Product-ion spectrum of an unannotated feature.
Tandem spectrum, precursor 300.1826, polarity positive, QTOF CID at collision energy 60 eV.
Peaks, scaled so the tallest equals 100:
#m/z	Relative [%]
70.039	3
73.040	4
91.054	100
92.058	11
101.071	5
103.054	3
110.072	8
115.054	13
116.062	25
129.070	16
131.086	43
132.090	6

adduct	[M+H]+
formula	C16H21N5O
groups	urea; benzene ring
smiles	O=C(NCCCn1cncn1)NC1CCCc2ccccc21
